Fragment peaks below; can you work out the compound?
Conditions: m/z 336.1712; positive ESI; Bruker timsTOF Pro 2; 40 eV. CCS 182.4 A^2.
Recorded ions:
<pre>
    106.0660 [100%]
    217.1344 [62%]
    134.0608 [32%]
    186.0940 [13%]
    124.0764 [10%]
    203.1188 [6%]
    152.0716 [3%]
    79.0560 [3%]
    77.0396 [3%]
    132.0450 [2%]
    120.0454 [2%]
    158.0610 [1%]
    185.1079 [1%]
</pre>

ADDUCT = [M+H]+
FORMULA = C20H21N3O2
NAME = 2-[1-(4-ethylpyridine-2-carbonyl)piperidin-2-yl]-1,3-benzoxazole
SMILES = CCc1ccnc(C(=O)N2CCCCC2c2nc3ccccc3o2)c1
